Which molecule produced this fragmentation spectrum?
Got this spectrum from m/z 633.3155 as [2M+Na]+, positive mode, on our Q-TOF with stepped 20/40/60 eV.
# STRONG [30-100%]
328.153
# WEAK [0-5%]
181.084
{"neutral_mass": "305.1627", "precursor_ion": "C34H46N2NaO8+", "fragments": "328.153 C17H23NNaO4+", "formula": "C17H23NO4", "rdbe": "7", "groups": "carboxylic acid; amide; benzene ring", "smiles": "C(=O)(CCC1CCC(C)O1)NC(Cc1ccccc1)C(=O)O"}
